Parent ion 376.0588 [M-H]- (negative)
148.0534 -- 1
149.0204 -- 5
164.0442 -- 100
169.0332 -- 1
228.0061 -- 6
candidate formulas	C14H20ClF4NS2 (-0.3 ppm), C14H14F3N3O4S (+1.0 ppm), C10H14F3N3O9 (-5.7 ppm), C12H14ClF2N7OS (+6.3 ppm), C12H13F6N3O2S (+7.5 ppm); 156 CHNOPSFCl formulas within 10 ppm
formula	C14H14F3N3O4S
fragments	228.0061 C5H5F3N3O2S-; 164.0442 C5H5F3N3-
smiles	Cc1cc(C(=O)O)cc(S(=O)(=O)Nc2cn(C)nc2C(F)(F)F)c1C
instrument	Bruker timsTOF Pro 2
collision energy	40 eV
ccs	177.0
